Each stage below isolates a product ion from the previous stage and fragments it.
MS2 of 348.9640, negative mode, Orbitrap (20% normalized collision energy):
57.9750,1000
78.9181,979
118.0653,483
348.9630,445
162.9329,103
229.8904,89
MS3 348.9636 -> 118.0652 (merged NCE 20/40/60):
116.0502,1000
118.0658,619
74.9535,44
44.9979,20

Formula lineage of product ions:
C14H10BrN2O2S- -(C6H2BrNO2S)-> C8H8N-
Q: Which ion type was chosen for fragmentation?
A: [M-H]-
Q: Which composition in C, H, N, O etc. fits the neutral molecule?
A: C14H11BrN2O2S
Q: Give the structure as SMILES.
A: C1CN(C(=S)NC(=O)c2ccc(Br)o2)c2ccccc21
